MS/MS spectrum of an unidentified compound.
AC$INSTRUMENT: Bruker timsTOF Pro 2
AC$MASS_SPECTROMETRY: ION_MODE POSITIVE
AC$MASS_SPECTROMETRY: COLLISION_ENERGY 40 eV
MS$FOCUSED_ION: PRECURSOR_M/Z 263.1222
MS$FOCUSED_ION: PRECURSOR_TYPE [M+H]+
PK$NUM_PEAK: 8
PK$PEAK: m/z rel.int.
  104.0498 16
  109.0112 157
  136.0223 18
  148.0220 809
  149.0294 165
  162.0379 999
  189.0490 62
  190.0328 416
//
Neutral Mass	262.1140
Precursor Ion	C14H19N2OS+
Fragments	190.0328 C10H8NOS+; 162.0379 C9H8NS+; 148.0220 C8H6NS+
Formula	C14H18N2OS
Rdbe	7
Groups	amide; benzene ring; thiazole
Smiles	CCC(C)NC(=O)CCc1nc2ccccc2s1
